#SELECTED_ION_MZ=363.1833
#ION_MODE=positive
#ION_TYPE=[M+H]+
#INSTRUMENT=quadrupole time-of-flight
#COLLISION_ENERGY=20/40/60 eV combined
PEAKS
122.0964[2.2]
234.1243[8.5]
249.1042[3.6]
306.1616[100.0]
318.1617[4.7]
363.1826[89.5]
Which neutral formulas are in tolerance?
C11H29ClFN6O2P (-0.5 ppm), C17H30O6S (-0.8 ppm), C18H23FN4O3 (+1.7 ppm), C13H29F3N4S2 (-7.0 ppm); 63 CHNOPSFCl formulas within 10 ppm
Which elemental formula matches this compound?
C18H23FN4O3
Please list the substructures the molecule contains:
amide, lactam, tertiary amine, piperidine
Structural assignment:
O=C1NCCC1N1CCC(c2ncc(C(=O)N3CCC=C(F)C3)o2)CC1
